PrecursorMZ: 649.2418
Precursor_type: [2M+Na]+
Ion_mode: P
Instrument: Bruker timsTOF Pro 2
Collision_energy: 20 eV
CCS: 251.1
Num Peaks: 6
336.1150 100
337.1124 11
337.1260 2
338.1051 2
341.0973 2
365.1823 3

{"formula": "C17H19N3OS", "fragments": "336.1150 C17H19N3NaOS+"}
